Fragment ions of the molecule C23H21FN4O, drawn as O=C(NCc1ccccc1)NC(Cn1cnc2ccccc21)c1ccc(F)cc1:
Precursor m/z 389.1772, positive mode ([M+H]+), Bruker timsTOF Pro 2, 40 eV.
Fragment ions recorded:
138.072	100	C8H9FN+
91.055	35
118.066	15
271.125	11	C16H16FN2O+
119.064	4
Collision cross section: 189.7
